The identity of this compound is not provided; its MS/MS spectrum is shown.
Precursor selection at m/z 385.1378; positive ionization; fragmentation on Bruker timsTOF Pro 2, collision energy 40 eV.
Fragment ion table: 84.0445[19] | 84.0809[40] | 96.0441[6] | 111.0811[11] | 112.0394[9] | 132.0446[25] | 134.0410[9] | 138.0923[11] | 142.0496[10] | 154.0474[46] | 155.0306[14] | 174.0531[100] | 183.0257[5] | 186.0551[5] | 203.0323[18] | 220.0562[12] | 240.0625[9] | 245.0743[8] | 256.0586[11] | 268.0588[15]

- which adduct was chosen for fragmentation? [M+H]+
- Best-fit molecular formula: C18H19F3N2O4
- SMILES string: O=C(NC(C(=O)O)c1ccccc1C(F)(F)F)C1CC(=O)N(CC2CC2)C1
- Compound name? 2-{[1-(cyclopropylmethyl)-5-oxopyrrolidin-3-yl]formamido}-2-[2-(trifluoromethyl)phenyl]acetic acid
